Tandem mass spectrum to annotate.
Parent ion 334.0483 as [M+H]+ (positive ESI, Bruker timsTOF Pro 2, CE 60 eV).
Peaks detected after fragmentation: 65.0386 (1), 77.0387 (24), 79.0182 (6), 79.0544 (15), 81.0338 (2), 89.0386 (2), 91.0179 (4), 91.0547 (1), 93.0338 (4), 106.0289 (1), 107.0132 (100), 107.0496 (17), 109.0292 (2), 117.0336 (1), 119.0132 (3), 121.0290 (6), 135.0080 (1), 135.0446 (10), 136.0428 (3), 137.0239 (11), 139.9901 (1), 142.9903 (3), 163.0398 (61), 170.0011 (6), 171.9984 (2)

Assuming [M+H]+, what neutral mass results? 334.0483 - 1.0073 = 333.0410 Da.
At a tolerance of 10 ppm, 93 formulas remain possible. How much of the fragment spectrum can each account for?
C11H9F2N3O7 +0.5 ppm, 100%
C16H12ClNO5 +1.9 ppm, 98%
C15H12NO6P +2.4 ppm, 100%
C14H11N3O5S -2.8 ppm, 100%
Both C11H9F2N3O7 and C16H12ClNO5 rationalize the MS/MS pattern to the same extent, and the correct formula is C16H12ClNO5 (+1.9 ppm, RDBE 11).
Main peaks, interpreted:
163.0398 C9H7O3+, loss of C7H6ClNO2
137.0239 C7H5O3+, loss of C9H8ClNO2
135.0446 C8H7O2+, loss of C8H6ClNO3
107.0496 C7H7O+, loss of C9H6ClNO4
107.0132 C6H3O2+, loss of C10H10ClNO3
79.0544 C6H7+, loss of C10H6ClNO5
77.0387 C6H5+, loss of C10H8ClNO5; phenyl
These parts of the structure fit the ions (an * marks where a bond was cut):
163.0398 *C(=O)c1cccc2c1OCCO2
135.0446 *c1cccc2c1OCCO2
Answer: N-(6-chloro-1,3-dioxaindan-5-yl)-2,3-dihydro-1,4-benzodioxine-5-carboxamide; C16H12ClNO5; O=C(Nc1cc2c(cc1Cl)OCO2)c1cccc2c1OCCO2
